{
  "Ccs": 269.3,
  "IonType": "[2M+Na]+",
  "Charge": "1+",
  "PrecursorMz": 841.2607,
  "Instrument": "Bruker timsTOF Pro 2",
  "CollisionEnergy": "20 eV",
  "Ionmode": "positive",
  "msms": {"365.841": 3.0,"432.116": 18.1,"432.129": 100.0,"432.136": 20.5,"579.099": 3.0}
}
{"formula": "C19H28BrN3O2"}
